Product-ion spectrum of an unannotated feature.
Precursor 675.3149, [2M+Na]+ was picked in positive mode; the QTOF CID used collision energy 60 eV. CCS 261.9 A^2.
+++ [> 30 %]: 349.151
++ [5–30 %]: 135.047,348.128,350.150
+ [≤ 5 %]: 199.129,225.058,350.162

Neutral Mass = 326.1630
Precursor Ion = C38H44N4NaO6+
Formula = C19H22N2O3
Groups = amide; methoxy; aniline nitrogen; benzene ring
Smiles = COc1ccccc1C(=O)Nc1ccc(NC2CCOCC2)cc1
